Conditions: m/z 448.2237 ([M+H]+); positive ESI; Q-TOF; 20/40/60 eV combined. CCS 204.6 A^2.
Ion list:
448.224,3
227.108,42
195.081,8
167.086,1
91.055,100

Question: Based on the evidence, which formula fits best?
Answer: C26H29N3O4
Question: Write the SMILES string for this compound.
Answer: COc1cc(CN(C)C(=O)c2cc(N3CCOCC3)ccn2)ccc1OCc1ccccc1
